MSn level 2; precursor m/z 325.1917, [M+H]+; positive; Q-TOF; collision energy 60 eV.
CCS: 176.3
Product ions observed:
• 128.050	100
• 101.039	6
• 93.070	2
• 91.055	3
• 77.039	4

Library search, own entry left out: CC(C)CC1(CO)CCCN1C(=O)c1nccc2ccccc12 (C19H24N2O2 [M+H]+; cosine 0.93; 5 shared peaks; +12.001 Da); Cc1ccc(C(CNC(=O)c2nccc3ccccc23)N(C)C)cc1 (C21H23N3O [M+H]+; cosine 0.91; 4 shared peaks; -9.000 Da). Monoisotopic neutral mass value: 324.1838. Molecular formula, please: C20H24N2O2. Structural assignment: O=C(c1nccc2ccccc12)N1CCCC1C1CCCCC1O.
